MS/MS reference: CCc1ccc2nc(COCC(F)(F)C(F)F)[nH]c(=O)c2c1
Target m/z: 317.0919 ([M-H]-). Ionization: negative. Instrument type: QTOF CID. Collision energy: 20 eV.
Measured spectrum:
#m/z (Th)|Relative|Ion
173.072|9|C10H9N2O-
201.067|26|C11H9N2O2-
209.072|4|
229.078|8|C13H10FN2O-
237.067|42|
257.073|56|C14H10FN2O2-
277.079|13|C14H11F2N2O2-
297.086|18|C14H12F3N2O2-
317.092|100|C14H13F4N2O2-
